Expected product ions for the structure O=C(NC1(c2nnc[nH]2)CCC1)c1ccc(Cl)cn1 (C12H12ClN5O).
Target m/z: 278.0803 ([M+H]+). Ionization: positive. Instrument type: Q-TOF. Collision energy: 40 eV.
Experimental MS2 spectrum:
**MAJOR** 122.0720
**MODERATE** 78.0343 / 95.0608 / 107.0481 / 111.9954 / 139.9904
**MINOR** 120.0563
